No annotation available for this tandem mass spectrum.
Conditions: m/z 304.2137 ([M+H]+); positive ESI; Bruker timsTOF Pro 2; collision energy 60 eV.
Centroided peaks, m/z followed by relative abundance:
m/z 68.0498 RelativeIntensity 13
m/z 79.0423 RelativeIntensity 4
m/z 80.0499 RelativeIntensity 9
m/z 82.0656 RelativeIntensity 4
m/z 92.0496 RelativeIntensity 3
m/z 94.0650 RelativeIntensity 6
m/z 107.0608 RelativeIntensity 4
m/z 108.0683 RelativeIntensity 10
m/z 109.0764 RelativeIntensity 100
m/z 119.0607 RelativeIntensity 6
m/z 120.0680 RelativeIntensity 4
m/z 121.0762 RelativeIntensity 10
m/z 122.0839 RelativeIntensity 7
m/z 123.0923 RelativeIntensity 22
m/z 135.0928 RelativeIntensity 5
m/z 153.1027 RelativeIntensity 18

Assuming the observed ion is [M+H]+, M is 304.2137 - 1.0073 = 303.2064 Da.
Within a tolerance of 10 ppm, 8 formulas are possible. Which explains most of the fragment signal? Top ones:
C16H25N5O +1.7 ppm, 100%
C13H26FN5O2 -2.1 ppm, 89%
C14H30N3O2P -3.8 ppm, 89%
Result: C16H25N5O explains the most MS/MS signal at +1.7 ppm, RDBE 7.
Assigned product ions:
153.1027 C8H13N2O+, loss of C8H13N3
123.0923 C7H11N2+, loss of C9H15N3O
122.0839 C7H10N2+, loss of C9H16N3O
121.0762 C7H9N2+, loss of C9H17N3O
109.0764 C6H9N2+, loss of C10H17N3O
108.0683 C6H8N2+, loss of C10H18N3O
80.0499 C5H6N+, loss of C11H20N4O
Conclusion: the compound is Cc1nn(CCO)c(C)c1CNCc1ccnc(N(C)C)c1, formula C16H25N5O.
